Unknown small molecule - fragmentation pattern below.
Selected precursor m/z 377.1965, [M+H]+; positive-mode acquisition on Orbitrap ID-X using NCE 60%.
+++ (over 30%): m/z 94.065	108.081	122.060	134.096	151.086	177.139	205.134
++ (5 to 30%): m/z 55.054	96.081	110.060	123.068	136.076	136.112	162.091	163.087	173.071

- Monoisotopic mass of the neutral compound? 376.1899
- Precursor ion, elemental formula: C22H25N4O2+
- Any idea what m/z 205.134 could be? C12H17N2O+
- Anyone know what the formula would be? C22H24N4O2
- What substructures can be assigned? tertiary amine, benzene ring, pyridine, piperidine
- Enter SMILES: Cn1ccc(CN2CCC(n3nc(-c4ccccc4)ccc3=O)CC2)cc1=O
